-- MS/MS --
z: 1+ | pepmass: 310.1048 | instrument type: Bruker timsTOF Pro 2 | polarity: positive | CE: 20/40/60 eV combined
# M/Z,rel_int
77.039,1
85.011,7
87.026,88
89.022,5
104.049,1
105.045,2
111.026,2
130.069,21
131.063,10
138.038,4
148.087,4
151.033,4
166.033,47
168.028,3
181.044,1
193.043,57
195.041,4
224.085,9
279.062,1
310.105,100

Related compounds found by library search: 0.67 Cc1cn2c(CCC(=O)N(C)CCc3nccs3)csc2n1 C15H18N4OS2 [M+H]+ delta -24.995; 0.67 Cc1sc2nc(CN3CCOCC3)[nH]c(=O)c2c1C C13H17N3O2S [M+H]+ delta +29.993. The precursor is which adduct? [M+H]+. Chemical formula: C14H19N3OS2. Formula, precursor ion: C14H20N3OS2+. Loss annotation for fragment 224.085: C4H6S. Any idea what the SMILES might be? Cc1sc2nc(CN(C)C3CCSC3)[nH]c(=O)c2c1C.
